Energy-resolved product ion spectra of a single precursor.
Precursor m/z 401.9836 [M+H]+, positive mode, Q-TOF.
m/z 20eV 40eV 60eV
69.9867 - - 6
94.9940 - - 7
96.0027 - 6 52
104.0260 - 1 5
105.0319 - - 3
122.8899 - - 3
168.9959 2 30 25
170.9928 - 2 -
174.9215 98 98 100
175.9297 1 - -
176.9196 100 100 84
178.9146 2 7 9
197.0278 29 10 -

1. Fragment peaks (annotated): 197.0278 C9H9O3S+, 174.9215 C5H4BrS+, 168.9959 C7H5O3S+, 96.0027 C5H4S+
2. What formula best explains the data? C15H16BrNO3S2
3. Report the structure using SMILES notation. CCS(=O)(=O)c1ccccc1C(=O)N(C)Cc1cc(Br)cs1
4. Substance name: N-[(4-bromothiophen-2-yl)methyl]-2-(ethanesulfonyl)-N-methylbenzamide
